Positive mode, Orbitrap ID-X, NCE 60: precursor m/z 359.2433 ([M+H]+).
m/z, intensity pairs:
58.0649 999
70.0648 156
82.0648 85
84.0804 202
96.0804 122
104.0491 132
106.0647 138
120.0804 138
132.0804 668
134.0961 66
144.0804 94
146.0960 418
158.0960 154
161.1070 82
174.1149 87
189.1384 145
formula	C20H30N4O2
fragments	146.0960 C10H12N+; 132.0804 C9H10N+; 58.0649 C3H8N+
smiles	CC(=O)NC1CCCN(C(=O)CN2CCCN(c3ccccc3)CC2)C1
